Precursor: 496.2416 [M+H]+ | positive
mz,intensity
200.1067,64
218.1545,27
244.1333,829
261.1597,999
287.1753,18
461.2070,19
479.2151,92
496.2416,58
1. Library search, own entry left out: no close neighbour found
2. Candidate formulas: C25H32F3N3O4 (-0.3 ppm), C26H36F2NO4P (-1.4 ppm), C14H38ClN9O6S (-2.2 ppm), C22H33N5O8 (+2.8 ppm), C25H35F2N3O3S (-4.8 ppm); 108 CHNOPSFCl formulas within 5 ppm
3. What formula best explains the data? C25H32F3N3O4
4. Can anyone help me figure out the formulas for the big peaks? 479.2151 C25H30F3N2O4+, 261.1597 C15H21N2O2+, 244.1333 C15H18NO2+, 200.1067 C13H14NO+
5. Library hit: Silodosin
6. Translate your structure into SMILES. CC(Cc1cc2c(c(C(N)=O)c1)N(CCCO)CC2)NCCOc1ccccc1OCC(F)(F)F
7. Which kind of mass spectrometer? Orbitrap ID-X
8. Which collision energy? NCE 20
